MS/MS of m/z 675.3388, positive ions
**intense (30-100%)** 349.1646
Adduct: [2M+Na]+
Formula: C18H22N4O2
Precursor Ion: C36H44N8NaO4+
Fragments: 349.1646 C18H22N4NaO2+
Instrument: Bruker timsTOF Pro 2
Collision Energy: 40 eV
Ccs: 275.3
